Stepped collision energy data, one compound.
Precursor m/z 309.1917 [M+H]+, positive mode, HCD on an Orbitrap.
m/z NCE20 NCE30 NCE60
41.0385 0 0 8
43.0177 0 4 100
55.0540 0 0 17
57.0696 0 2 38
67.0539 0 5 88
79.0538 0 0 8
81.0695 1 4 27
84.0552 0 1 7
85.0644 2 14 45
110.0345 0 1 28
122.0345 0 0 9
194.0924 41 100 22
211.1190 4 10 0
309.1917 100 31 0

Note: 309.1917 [C15H25N4O3+] is the top peak at low CE, replaced by 43.0177 [C2H3O+] once the energy is high.
Q: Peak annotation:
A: 194.0924 C9H12N3O2+, 110.0345 C4H4N3O+, 85.0644 C5H9O+, 81.0695 C6H9+, 67.0539 C5H7+, 57.0696 C4H9+, 55.0540 C4H7+, 43.0177 C2H3O+
Q: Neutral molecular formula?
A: C15H24N4O3
Q: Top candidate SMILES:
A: O=C(Nc1cnn(CC2CCCO2)c1)NC1CCC(O)CC1
